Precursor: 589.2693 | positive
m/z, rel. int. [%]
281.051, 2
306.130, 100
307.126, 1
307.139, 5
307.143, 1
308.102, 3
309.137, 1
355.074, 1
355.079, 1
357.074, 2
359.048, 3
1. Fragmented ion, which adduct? [2M+Na]+
2. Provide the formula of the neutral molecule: C12H20F3NO3
3. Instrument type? Bruker timsTOF Pro 2
4. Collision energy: 20 eV
5. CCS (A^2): 218.2
